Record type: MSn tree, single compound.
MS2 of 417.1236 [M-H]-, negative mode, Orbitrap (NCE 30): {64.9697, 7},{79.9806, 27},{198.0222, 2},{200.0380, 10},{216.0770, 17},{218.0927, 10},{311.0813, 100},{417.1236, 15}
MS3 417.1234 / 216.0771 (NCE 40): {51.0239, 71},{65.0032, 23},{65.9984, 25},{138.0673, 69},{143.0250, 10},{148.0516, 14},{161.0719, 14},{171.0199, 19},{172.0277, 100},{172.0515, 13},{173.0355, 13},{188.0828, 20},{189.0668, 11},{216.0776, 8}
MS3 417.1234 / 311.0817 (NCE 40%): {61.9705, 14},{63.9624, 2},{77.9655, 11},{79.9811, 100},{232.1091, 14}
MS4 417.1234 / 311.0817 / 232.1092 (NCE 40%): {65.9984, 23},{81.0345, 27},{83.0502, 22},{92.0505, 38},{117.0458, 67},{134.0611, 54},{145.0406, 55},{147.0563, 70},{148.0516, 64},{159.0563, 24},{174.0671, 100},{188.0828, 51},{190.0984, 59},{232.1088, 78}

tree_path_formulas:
C19H21N4O5S-, minus C8H11NO3S gives C11H10N3O2-
C19H21N4O5S-, minus C7H6O gives C12H15N4O4S-
FORMULA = C19H22N4O5S
SMILES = COc1ccccc1CNS(=O)(=O)c1cc(-c2[nH]ncc2C(=O)N(C)C)oc1C
NAME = 5-(4-{[(2-METHOXYPHENYL)METHYL]SULFAMOYL}-5-METHYLFURAN-2-YL)-N,N-DIMETHYL-1H-PYRAZOLE-4-CARBOXAMIDE
